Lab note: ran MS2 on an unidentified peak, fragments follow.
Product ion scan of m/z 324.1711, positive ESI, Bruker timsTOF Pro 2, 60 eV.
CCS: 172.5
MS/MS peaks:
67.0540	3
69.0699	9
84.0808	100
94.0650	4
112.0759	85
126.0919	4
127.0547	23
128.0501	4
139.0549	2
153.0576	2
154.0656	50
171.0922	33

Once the [M+H]+ adduct is accounted for, M = 324.1711 - 1.0073 = 323.1638 Da.
The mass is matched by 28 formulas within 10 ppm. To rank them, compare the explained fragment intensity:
C19H21N3O2 +1.4 ppm, 100%
C12H18FN9O +6.2 ppm, 100%
C9H19F2N9O2 +2.6 ppm, 98%
C9H22FN9OS -4.3 ppm, 98%
Parsimony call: C19H21N3O2 (+1.4 ppm, RDBE 11) beats C12H18FN9O, which covers the fragments equally but needs more heteroatom kinds.
Consistent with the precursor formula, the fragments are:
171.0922 C11H11N2+, loss of C8H11NO2
154.0656 C11H8N+, loss of C8H14N2O2
112.0759 C6H10NO+, loss of C13H12N2O
84.0808 C5H10N+, loss of C14H12N2O2; tetrahydropyridinium (piperidine type)
69.0699 C5H9+, loss of C14H13N3O2
Identification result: 1-acetyl-N-(3-phenylpyridin-2-yl)piperidine-3-carboxamide (C19H21N3O2) with SMILES CC(=O)N1CCCC(C(=O)Nc2ncccc2-c2ccccc2)C1.
